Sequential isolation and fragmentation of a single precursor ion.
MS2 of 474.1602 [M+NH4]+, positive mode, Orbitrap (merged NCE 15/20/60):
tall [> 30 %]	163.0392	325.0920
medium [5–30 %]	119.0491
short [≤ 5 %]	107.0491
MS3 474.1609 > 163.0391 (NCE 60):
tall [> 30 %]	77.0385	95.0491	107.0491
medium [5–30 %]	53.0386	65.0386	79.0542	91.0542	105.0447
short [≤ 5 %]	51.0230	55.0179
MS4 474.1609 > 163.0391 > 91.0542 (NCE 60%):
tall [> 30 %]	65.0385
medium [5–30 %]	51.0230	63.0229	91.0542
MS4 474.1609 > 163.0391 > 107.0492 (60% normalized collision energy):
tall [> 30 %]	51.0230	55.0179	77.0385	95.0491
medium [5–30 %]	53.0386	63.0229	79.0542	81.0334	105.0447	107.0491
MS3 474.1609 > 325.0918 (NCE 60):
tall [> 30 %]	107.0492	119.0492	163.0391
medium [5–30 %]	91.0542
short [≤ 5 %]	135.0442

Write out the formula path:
C20H28NO12+ -(C11H21NO9)-> C9H7O3+ -(C2O2)-> C7H7O+
C20H28NO12+ -(C5H11NO4)-> C15H17O8+
Formula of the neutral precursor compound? C20H24O12. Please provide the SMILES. O=c1ccc2ccc(OC3OC(COC4OCC(O)C(O)C4O)C(O)C(O)C3O)cc2o1. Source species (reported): Stellera chamaejasme.
